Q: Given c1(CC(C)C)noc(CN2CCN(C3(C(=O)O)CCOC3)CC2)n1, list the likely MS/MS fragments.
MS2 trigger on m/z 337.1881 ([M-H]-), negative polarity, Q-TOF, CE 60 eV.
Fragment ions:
(67.0323; 8)
(68.0258; 2) C2H2N3-
(95.0240; 100) C4H3N2O-
(99.0909; 4) C5H11N2-
(138.0797; 9) C7H10N2O-
(183.0785; 8) C8H11N2O3-
CCS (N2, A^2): 217.2
